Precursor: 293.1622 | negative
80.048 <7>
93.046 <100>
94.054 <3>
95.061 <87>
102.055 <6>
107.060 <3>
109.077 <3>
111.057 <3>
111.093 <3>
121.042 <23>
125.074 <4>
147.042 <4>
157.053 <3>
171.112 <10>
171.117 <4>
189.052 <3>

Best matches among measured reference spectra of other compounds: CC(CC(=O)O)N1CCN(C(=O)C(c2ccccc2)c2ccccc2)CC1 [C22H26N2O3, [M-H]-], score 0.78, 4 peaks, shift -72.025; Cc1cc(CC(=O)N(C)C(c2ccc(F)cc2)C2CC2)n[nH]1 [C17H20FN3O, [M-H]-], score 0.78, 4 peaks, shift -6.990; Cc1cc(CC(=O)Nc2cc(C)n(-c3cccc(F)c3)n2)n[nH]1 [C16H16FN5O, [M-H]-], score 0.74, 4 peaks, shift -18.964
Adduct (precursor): [M-H]-
Write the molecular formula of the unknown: C14H22N4O3
Which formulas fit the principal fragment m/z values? 125.074 C6H9N2O-, 121.042 C6H5N2O-, 102.055 C4H8NO2-, 95.061 C5H7N2-, 93.046 C5H5N2-
Predicted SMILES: CNC(=O)C1(COC)CCCN1C(=O)Cc1cc(C)[nH]n1
Which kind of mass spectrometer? Bruker timsTOF Pro 2
CE: 60 eV
Collision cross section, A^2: 169.9
